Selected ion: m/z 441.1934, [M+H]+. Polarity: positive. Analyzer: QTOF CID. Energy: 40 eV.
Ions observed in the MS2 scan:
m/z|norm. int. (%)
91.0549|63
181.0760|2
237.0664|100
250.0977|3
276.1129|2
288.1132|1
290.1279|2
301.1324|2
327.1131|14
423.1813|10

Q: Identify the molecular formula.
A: C26H24N4O3
Q: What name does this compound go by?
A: N-[(1-benzyl-5-oxopyrrolidin-3-yl)methyl]-3-(furan-2-yl)-1-phenyl-1H-pyrazole-5-carboxamide
Q: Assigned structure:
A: O=C(NCC1CC(=O)N(Cc2ccccc2)C1)c1cc(-c2ccco2)nn1-c1ccccc1
